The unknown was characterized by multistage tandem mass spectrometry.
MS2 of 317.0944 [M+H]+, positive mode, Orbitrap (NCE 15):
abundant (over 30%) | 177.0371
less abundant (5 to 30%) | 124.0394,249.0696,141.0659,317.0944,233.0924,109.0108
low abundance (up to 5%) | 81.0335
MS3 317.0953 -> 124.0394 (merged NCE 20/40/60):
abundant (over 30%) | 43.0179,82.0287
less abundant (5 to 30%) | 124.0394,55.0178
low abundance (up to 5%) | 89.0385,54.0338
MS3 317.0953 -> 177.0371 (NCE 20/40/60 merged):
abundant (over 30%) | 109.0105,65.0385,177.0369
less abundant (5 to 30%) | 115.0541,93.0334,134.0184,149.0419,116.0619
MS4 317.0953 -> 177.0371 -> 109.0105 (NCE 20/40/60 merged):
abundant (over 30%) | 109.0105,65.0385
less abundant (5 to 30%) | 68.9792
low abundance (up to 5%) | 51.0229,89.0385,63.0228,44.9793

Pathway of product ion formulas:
C16H17N2O3S+ -(C10H11NOS)-> C6H6NO2+
C16H17N2O3S+ -(C6H8N2O2)-> C10H9OS+ -(C4H4O)-> C6H5S+
{"formula": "C16H16N2O3S", "smiles": "Cc1noc(C)c1C(=O)NCC(c1ccco1)c1cccs1", "name": "N-[2-(furan-2-yl)-2-(thiophen-2-yl)ethyl]-3,5-dimethyl-1,2-oxazole-4-carboxamide"}
